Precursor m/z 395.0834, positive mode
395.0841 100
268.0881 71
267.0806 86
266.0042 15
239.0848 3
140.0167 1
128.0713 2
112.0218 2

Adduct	[M+H]+
Formula	C18H19ClN2O4S
Fragments	267.0806 C12H15N2O3S+, 266.0042 C12H9ClNO2S+
Smiles	Cc1nc(COc2ccc(Cl)cc2)sc1C(=O)N1CCC(C)(C(=O)O)C1
Name	1-{2-[(4-chlorophenoxy)methyl]-4-methyl-1,3-thiazole-5-carbonyl}-3-methylpyrrolidine-3-carboxylic acid
Instrument	Bruker timsTOF Pro 2
Collision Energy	20 eV
Ccs	195.9
